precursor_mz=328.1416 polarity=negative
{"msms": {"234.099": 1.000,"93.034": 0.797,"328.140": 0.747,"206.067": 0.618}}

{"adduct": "[M-H]-", "formula": "C16H19N5O3", "fragments": "234.099 C10H12N5O2-", "groups": "amide, morpholine, pyrimidine", "smiles": "Cc1cc(C(=O)N2CCCc3cnc(N4CCOCC4)nc32)no1", "instrument": "Orbitrap ID-X", "collision_energy": "stepped or merged NCE 20/30/60"}
